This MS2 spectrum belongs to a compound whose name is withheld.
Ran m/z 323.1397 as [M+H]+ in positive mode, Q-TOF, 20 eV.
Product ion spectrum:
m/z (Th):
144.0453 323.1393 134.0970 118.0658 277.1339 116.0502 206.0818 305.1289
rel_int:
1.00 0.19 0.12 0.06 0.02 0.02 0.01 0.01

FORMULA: C19H18N2O3
SMILES: c1cc(NC(=O)c2cccc3cc[nH]c23)ccc1C(C)(C)C(=O)O
